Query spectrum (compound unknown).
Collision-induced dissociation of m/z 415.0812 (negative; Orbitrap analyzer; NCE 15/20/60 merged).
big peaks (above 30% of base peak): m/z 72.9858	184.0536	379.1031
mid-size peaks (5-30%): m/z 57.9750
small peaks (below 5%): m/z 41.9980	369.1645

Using [M+Cl]-, the arithmetic 415.0812 - 34.9694 gives 380.1118 Da for M.
Taking C17H18F2N4O2S from the 72 candidates at 5 ppm (-0.1 ppm error, RDBE 10).
Explaining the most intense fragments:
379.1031 C17H17F2N4O2S-, loss of hydrogen chloride (ClH)
41.9980 CNO-, loss of C16H18ClF2N3OS; cyanate
So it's Fc1cccc(F)c1C1CC1NC(=O)Nc1nnc(C2CCOCC2)s1, which fits C17H18F2N4O2S.
